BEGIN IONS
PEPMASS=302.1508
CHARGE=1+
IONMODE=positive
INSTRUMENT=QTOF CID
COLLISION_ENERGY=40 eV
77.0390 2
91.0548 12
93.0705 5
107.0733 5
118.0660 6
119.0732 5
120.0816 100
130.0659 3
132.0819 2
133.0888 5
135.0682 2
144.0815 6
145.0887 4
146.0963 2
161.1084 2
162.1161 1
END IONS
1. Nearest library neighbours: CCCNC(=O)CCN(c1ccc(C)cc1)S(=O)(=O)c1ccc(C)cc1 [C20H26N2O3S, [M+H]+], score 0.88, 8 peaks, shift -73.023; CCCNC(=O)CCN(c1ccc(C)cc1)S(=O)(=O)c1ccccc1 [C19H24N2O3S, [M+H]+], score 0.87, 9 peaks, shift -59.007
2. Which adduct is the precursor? [M+H]+
3. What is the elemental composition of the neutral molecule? C16H19N3O3
4. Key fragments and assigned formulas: 144.0815 C10H10N+; 133.0888 C9H11N+; 120.0816 C8H10N+; 119.0732 C8H9N+; 118.0660 C8H8N+; 107.0733 C7H9N+; 93.0705 C7H9+; 91.0548 C7H7+
5. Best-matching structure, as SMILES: CCCc1nn(C2CCN(c3ccc(C)cc3)C2=O)c(=O)o1
